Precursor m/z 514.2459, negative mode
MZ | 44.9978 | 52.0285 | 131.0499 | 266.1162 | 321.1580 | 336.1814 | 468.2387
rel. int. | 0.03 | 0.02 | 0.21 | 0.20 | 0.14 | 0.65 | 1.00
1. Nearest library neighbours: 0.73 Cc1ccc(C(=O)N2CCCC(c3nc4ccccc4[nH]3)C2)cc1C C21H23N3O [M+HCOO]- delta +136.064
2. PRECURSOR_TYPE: [M+HCOO]-
3. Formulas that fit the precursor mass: C28H31N5O2 (-0.2 ppm), C20H41ClFN5S2 (+0.2 ppm), C21H36F4N3O2P (-0.9 ppm), C25H37F2NO3S (+3.1 ppm), C22H36ClN5O4 (+4.5 ppm); 55 CHNOPSFCl formulas within 5 ppm
4. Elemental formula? C28H31N5O2
5. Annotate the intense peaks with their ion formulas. 468.2387 C28H30N5O2-; 336.1814 C19H22N5O-; 131.0499 C9H7O-
6. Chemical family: Organoheterocyclic compounds > Pyrrolopyrimidines
7. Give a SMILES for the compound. CC1(C)C(=O)N(C2CCc3c(O)cccc32)c2nc(Nc3cccc(CN4CCCC4)c3)ncc21
8. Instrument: Orbitrap ID-X, MSn scans merged into one pseudo-MS2
9. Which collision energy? NCE 15/20/40/60 merged
